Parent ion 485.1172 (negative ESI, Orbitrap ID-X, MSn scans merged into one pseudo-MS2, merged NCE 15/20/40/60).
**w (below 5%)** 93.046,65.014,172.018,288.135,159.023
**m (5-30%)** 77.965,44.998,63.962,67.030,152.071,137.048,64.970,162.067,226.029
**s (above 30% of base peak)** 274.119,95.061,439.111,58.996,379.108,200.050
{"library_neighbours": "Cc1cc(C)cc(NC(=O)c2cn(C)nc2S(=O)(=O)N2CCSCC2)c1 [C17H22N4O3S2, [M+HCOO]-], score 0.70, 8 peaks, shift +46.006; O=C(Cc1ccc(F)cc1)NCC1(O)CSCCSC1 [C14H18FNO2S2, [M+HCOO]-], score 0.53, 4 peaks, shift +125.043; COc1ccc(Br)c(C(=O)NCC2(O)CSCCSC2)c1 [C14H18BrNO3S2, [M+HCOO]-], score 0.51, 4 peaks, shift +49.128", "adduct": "[M+HCOO]-", "formula": "C18H24N4O5S2", "fragments": "439.111 C18H23N4O5S2-; 379.108 C16H19N4O5S-; 274.119 C14H16N3O3-; 95.061 C5H7N2-; 58.996 C2H3S-", "neutral_losses": "CH2O2 (formic acid from the adduct) to 439.111", "smiles": "CCn1cc(C(=O)Nc2cc(OC)cc(OC)c2)c(S(=O)(=O)N2CCSCC2)n1", "name": "N-(3,5-DIMETHOXYPHENYL)-1-ETHYL-3-(THIOMORPHOLINE-4-SULFONYL)-1H-PYRAZOLE-4-CARBOXAMIDE"}
